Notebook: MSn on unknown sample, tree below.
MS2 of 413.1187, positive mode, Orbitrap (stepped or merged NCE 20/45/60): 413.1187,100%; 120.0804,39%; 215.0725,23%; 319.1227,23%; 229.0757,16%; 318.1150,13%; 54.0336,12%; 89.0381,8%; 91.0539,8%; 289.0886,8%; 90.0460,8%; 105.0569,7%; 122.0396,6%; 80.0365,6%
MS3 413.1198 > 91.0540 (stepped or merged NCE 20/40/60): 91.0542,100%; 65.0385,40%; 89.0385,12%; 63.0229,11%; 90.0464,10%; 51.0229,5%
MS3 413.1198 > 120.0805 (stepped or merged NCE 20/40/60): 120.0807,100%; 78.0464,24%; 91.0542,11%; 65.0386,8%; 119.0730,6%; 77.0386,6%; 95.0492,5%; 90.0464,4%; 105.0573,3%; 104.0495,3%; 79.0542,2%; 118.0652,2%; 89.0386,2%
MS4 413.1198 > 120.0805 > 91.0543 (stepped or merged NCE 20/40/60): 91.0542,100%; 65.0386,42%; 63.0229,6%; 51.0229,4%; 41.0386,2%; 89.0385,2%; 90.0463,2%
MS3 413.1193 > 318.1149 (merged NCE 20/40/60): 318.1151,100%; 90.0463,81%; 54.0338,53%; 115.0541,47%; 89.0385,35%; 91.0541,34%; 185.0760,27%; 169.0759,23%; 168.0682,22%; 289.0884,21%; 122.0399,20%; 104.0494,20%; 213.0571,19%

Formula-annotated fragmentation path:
C19H18FN6O2S+ -(C12H11FN6O2S)-> C7H7+
C19H18FN6O2S+ -(CH5NO2S)-> C18H13FN5+
By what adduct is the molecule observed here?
[M+H]+
Elemental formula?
C19H17FN6O2S
Predicted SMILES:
CNS(=O)(=O)c1ccc(CNc2ccc3nnc(-c4ccccc4F)n3n2)cc1
